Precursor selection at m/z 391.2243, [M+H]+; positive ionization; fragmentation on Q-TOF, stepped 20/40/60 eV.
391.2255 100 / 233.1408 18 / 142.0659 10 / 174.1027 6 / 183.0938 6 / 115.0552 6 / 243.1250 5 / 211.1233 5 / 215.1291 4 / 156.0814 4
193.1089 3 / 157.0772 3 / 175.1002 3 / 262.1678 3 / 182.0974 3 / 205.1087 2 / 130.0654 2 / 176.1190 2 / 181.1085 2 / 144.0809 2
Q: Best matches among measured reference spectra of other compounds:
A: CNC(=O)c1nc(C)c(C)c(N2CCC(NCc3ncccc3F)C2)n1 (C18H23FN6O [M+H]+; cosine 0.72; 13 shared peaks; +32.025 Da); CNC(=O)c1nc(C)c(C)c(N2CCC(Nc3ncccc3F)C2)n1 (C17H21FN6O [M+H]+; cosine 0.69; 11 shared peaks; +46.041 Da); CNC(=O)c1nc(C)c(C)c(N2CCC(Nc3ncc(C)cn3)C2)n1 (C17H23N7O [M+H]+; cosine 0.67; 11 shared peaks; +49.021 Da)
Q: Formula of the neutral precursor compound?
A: C22H26N6O
Q: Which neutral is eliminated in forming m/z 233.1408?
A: C10H10N2
Q: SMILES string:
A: CNC(=O)c1nc(C)c(C)c(N2CCC(NCc3nccc4ccccc34)C2)n1
